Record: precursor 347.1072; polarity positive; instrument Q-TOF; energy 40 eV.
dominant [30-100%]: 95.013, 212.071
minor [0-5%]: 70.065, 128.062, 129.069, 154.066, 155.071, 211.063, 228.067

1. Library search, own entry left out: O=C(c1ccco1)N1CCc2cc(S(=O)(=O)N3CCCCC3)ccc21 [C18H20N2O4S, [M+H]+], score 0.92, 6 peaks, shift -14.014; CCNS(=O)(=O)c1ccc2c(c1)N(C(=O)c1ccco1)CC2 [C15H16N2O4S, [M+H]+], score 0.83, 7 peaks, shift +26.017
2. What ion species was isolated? [M+H]+
3. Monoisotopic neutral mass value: 346.0987
4. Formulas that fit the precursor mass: C17H18N2O4S (+3.5 ppm), C16H20ClFO5 (+4.6 ppm), C19H19ClO4 (+7.9 ppm), C13H11F5N6 (+9.8 ppm); 93 CHNOPSFCl formulas within 10 ppm
5. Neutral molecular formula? C17H18N2O4S
6. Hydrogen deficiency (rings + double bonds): 10
7. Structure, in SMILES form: O=C(c1ccco1)N1CCc2cc(S(=O)(=O)N3CCCC3)ccc21
8. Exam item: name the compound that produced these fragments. 1-(furan-2-carbonyl)-5-(pyrrolidine-1-sulfonyl)-2,3-dihydro-1H-indole
